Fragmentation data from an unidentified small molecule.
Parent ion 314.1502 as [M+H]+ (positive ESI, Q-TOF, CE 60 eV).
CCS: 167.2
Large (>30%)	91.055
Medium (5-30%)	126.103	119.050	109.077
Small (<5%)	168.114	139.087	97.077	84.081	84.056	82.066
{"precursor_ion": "C17H20N3O3+", "formula": "C17H19N3O3", "smiles": "Cc1nc(C2CCCN(C(=O)C3COc4ccccc43)C2)no1"}
